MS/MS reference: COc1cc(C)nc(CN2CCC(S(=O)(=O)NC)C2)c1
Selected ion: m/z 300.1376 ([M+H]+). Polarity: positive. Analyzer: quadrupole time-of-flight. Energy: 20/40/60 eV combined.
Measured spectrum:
strong (>30%): 137.084 [C8H11NO+] 300.138 [C13H22N3O3S+]
medium (5-30%): 77.039 [C6H5+] 82.065 [C5H8N+] 109.065 124.076 [C7H10NO+] 136.076 [C8H10NO+] 165.103 [C9H13N2O+] 205.134 [C12H17N2O+]
weak (<5%): 79.054 80.051 [C5H6N+] 93.058 [C6H7N+] 94.065 [C6H8N+] 106.066 [C7H8N+] 107.073 [C7H9N+] 108.081 [C7H10N+] 121.053 [C7H7NO+] 150.092 [C9H12NO+] 177.070 [C6H13N2O2S+] 203.118 [C12H15N2O+]
Collision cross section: 163.8
